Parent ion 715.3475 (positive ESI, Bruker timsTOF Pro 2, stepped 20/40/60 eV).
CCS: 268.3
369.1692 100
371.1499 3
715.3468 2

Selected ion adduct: [2M+Na]+
What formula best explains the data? C21H22N4O
